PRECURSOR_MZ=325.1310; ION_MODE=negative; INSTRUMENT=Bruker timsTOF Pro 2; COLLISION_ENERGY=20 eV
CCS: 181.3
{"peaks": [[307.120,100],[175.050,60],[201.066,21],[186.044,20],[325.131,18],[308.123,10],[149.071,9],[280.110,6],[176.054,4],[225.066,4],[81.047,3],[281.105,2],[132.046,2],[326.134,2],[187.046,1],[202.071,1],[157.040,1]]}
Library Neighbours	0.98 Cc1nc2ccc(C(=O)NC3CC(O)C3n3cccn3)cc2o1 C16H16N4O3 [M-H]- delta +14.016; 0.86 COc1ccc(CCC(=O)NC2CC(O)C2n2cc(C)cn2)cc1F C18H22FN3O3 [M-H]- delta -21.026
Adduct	[M-H]-
Candidate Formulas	C17H18N4O3 (+1.2 ppm), C15H17F3N4O (+8.7 ppm), C12H16F2N8O (-9.9 ppm); 46 CHNOPSFCl formulas within 10 ppm
Formula	C17H18N4O3
Fragments	307.120 C17H15N4O2-; 201.066 C11H9N2O2-; 175.050 C9H7N2O2-
Groups	amide; alcohol; benzene ring; pyrazole
Smiles	Cc1cnn(C2C(O)CC2NC(=O)c2ccc3nc(C)oc3c2)c1
